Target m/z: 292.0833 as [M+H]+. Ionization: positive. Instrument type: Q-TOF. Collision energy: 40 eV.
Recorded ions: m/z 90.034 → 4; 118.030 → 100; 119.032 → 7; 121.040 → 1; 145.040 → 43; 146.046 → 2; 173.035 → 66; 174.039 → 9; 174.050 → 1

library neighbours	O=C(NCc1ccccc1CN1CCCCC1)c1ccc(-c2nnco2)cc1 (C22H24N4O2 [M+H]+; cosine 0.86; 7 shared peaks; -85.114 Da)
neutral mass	291.0756
formula	C15H9N5O2
groups	benzene ring, pyridine, pyrimidine
smiles	O=c1[nH]cnc2cc(-c3nc(-c4ccccn4)no3)ccc12
name	7-[3-(pyridin-2-yl)-1,2,4-oxadiazol-5-yl]-3,4-dihydroquinazolin-4-one
